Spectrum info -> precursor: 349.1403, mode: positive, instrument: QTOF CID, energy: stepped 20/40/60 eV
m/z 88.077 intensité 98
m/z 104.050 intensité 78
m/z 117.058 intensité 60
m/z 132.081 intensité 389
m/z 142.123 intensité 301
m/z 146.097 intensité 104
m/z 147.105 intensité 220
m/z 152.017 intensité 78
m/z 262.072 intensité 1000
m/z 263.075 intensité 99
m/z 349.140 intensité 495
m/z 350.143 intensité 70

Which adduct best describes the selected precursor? [M+H]+
Possible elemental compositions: C15H22F2N2O3S (+3.2 ppm), C11H21FN8S2 (+4.5 ppm), C14H25Cl2F3N2 (-4.8 ppm), C14H21F5O4 (-8.6 ppm), C15H19F3N2O4 (+9.6 ppm); 83 CHNOPSFCl formulas within 10 ppm
Assigned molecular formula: C15H22F2N2O3S
Detected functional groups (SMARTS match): sulfone; tertiary amine; aniline nitrogen; benzene ring; morpholine
Give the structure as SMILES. CC(C)(CNc1ccccc1S(=O)(=O)C(F)F)N1CCOCC1
